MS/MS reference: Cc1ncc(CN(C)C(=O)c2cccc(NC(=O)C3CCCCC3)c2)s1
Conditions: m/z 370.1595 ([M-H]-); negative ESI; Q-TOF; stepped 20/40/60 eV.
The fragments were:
mz,Int.,Ion
259.146,999,C15H19N2O2-
370.160,669,C20H24N3O2S-
149.072,317,C8H9N2O-
202.123,261,C13H16NO-
126.092,55,C7H12NO-
92.051,34,C6H6N-
201.115,29,C13H15NO-
